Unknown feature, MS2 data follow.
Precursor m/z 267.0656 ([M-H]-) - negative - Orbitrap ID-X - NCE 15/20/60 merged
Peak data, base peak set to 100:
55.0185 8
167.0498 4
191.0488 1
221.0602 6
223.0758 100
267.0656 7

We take [M-H]-, so the intact neutral weighs 267.0656 + 1.0073 = 268.0729 Da.
At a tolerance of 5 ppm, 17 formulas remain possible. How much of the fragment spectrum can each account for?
C8H13F5O4 -2.0 ppm, 89%
C16H12O4 -2.5 ppm, 99%
C7H14FN4O4P -3.0 ppm, 99%
C8H14ClFN4O3 -3.6 ppm, 99%
Tied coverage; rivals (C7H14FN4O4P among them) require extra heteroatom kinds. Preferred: C16H12O4, -2.5 ppm, RDBE 11.
Subformula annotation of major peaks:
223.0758 C15H11O2-, loss of carbon dioxide (CO2)
221.0602 C15H9O2-, loss of formic acid (or H2O + CO) (CH2O2)
167.0498 C12H7O-, loss of C4H4O3
55.0185 C3H3O-, loss of C13H8O3
Rough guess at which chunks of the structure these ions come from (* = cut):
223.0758 *CCC(=O)c1ccc2oc3ccccc3c2c1
221.0602 *CCC(=O)c1ccc2oc3ccccc3c2c1
167.0498 *c1ccc2oc3ccccc3c2c1
Top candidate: Furobufen, C16H12O4, SMILES c12ccccc1oc1ccc(C(=O)CCC(=O)O)cc12
